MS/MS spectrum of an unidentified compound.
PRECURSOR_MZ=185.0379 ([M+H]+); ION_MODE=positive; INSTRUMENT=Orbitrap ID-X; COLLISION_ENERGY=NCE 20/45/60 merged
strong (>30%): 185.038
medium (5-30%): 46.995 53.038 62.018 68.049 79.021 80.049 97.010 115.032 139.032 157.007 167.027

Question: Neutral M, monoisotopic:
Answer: 184.0306
Question: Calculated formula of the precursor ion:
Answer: C7H9N2O2S+
Question: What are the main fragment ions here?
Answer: 167.027 C7H7N2OS+, 157.007 C5H5N2O2S+, 139.032 C6H7N2S+, 115.032 C4H7N2S+
Question: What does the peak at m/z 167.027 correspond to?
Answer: C7H7N2OS+
Question: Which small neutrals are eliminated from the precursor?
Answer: H2O (water) to 167.027, C2H4 (ethylene) to 157.007, CH2O2 (formic acid (or H2O + CO)) to 139.032
Question: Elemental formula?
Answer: C7H8N2O2S
Question: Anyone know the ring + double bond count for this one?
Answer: 5
Question: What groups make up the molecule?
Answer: carboxylic acid; thiazole
Question: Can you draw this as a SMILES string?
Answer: Nc1nc(C2CC2)c(C(=O)O)s1
